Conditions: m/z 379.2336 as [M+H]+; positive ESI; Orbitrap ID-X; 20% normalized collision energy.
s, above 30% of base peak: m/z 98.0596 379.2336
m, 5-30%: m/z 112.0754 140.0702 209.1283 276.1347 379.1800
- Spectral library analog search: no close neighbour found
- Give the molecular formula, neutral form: C19H30N4O4
- Which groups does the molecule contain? methoxy; urea; piperidine; pyrrolidine
- Top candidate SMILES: COCC1(c2noc(C3CCN(C(=O)N4CCCC4)CC3)n2)CCOCC1
